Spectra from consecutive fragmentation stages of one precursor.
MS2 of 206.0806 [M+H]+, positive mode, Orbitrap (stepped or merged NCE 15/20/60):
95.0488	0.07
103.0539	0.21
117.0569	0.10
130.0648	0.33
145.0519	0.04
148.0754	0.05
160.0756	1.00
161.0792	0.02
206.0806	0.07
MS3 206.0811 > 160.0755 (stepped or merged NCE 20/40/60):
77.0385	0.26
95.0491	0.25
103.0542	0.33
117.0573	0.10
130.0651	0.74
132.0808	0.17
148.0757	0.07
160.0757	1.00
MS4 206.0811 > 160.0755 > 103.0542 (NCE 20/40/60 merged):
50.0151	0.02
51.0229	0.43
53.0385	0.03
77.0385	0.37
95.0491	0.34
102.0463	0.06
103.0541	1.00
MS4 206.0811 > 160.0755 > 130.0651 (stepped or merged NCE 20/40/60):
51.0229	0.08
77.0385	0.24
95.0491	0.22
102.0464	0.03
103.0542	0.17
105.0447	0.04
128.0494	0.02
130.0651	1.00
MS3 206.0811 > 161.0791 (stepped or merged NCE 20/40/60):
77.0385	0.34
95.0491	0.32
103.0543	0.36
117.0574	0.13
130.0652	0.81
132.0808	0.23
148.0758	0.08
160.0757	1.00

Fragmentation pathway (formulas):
C11H12NO3+ -(CH2O2)-> C10H10NO+ -(C2H3NO)-> C8H7+
C11H12NO3+ -(CH2O2)-> C10H10NO+ -(CH2O)-> C9H8N+
{"formula": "C11H11NO3", "smiles": "COc1cccc2[nH]cc(CC(=O)O)c12"}
